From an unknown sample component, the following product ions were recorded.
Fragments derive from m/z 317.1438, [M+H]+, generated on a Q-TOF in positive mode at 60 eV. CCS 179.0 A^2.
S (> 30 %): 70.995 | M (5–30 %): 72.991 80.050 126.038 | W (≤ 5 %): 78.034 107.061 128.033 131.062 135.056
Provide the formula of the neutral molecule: C16H20N4OS
Structure, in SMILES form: C=CCNC(=O)c1ccc(N(C)Cc2csc(CC)n2)nc1
